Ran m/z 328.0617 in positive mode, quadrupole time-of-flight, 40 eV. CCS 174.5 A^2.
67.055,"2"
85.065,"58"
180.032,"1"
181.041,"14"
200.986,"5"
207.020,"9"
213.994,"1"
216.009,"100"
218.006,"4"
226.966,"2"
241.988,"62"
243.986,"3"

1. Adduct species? [M+H]+
2. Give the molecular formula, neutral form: C14H15Cl2N3O2
3. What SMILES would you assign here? CC1CCOC1C(=O)Nc1nc2cc(Cl)c(Cl)cc2n1C
4. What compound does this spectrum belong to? rac-(2R,3S)-N-(5,6-dichloro-1-methyl-1H-1,3-benzodiazol-2-yl)-3-methyloxolane-2-carboxamide
